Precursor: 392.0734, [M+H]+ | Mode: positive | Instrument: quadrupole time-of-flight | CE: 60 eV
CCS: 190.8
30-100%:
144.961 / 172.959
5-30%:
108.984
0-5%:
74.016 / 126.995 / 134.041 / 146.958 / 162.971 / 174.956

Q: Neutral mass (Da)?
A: 391.0654
Q: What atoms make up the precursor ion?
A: C19H17Cl2FN3O+
Q: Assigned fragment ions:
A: 144.961 C6H3Cl2+, 134.041 C8H5FN+, 108.984 C6H2Cl+
Q: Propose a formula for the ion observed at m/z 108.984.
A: C6H2Cl+
Q: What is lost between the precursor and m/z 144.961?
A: C13H14FN3O
Q: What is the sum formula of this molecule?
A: C19H16Cl2FN3O
Q: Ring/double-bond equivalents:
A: 12
Q: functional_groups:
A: amide; tertiary amine; nitrile; benzene ring; piperazine; aryl fluoride; aryl chloride
Q: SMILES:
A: N#Cc1ccc(F)cc1CN1CCN(C(=O)c2cccc(Cl)c2Cl)CC1
